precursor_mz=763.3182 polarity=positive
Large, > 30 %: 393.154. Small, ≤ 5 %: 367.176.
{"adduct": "[2M+Na]+", "neutral_mass": "370.1641", "formula": "C19H22N4O4", "instrument": "Bruker timsTOF Pro 2", "collision_energy": "40 eV", "ccs": "264.1"}
